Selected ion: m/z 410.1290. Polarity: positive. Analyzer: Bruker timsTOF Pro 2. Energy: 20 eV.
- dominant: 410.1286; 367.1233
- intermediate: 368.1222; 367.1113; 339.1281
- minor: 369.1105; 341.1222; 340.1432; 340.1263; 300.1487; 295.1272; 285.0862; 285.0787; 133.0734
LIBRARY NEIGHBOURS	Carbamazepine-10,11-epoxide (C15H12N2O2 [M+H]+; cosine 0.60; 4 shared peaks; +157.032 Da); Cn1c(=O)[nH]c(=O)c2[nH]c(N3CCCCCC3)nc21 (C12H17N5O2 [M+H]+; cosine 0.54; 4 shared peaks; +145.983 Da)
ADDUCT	[M+H-NH3]+
FORMULA	C20H22N6O3S
FRAGMENTS	367.1233 C19H19N4O2S+, 339.1281 C18H19N4OS+
SMILES	COc1ccc(-n2c(SC(C(=O)NC(N)=O)C(C)C)nnc2-c2ccncc2)cc1
